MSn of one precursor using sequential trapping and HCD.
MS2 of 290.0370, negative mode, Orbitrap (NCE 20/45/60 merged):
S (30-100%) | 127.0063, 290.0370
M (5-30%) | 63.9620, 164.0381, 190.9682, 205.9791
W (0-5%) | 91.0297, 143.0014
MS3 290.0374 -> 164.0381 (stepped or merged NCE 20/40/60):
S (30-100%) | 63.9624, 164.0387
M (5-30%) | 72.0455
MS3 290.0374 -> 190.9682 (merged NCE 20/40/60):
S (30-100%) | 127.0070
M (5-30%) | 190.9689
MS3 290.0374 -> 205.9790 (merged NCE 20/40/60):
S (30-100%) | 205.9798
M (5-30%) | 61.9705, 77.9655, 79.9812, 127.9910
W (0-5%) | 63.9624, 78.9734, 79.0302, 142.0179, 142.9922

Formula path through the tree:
C10H13ClN3O3S- -(C5H3ClN2)-> C5H10NO3S-
C10H13ClN3O3S- -(C5H9NO)-> C5H4ClN2O2S-
C10H13ClN3O3S- -(C5H8O)-> C5H5ClN3O2S-
Question: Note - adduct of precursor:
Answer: [M-H]-
Question: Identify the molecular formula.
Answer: C10H14ClN3O3S
Question: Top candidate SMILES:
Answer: CC1(NS(=O)(=O)c2cc(Cl)cnc2N)CCOC1
